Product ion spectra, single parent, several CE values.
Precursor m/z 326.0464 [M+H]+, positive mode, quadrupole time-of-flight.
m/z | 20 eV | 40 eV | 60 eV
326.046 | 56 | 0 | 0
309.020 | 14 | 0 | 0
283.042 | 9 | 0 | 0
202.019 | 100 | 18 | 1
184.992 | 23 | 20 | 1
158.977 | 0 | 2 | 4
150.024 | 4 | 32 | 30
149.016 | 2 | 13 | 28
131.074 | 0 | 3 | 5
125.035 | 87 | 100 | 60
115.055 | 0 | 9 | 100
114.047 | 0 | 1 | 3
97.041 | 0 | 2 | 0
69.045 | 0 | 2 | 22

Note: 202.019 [C9H10Cl2N+] is the top peak at low CE, replaced by 115.055 [C9H7+] once the energy is high.
fragments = 309.020 C14H11Cl2N2O2+, 202.019 C9H10Cl2N+, 184.992 C9H7Cl2+, 150.024 C9H7Cl+, 149.016 C9H6Cl+, 125.035 C5H5N2O2+, 115.055 C9H7+, 69.045 C3H5N2+
formula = C14H13Cl2N3O2
smiles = Cc1[nH]c(=O)[nH]c1C(=O)NC1(c2c(Cl)cccc2Cl)CC1
